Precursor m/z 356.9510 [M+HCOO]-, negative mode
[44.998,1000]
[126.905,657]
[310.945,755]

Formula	C8H10ClIN2O
Fragments	310.945 C8H9ClIN2O-; 126.905 I-
Groups	alcohol, pyridine, aryl chloride
Smiles	CC(CO)Nc1cc(I)c(Cl)cn1
Instrument	Orbitrap ID-X
Collision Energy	NCE 15/20/60 merged
